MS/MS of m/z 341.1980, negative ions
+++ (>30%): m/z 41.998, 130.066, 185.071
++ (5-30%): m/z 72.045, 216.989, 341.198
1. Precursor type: [M-H]-
2. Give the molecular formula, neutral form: C19H26N4O2
3. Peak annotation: 185.071 C11H9N2O-; 130.066 C9H8N-; 72.045 C3H6NO-; 41.998 CNO-
4. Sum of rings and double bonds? 9
5. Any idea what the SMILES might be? CC(=O)N(C)C1CCN(C(=O)NCCc2cccc3[nH]ccc23)CC1
6. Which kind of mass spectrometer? Orbitrap ID-X
7. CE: 45% (normalized)
